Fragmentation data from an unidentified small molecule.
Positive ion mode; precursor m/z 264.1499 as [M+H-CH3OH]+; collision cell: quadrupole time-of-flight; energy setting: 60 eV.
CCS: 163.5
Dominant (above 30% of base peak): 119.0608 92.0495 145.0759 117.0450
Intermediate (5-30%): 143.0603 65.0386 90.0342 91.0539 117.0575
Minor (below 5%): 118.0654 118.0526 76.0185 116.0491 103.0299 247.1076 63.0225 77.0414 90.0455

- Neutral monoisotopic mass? 295.1685
- What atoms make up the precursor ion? C17H18N3+
- Determine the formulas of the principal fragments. 145.0759 C9H9N2+, 143.0603 C9H7N2+, 119.0608 C7H7N2+, 117.0450 C7H5N2+, 92.0495 C6H6N+
- State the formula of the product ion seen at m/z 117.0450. C7H5N2+
- Neutral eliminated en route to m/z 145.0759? C8H9N
- Which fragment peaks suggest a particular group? 91.0539 = benzyl/tropylium
- Which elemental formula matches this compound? C18H21N3O
- What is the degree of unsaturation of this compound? 10
- Key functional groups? methoxy, aniline nitrogen, benzene ring, pyridine, imidazole
- Write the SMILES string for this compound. COC(C)c1cccc(NCc2cn3c(C)cccc3n2)c1
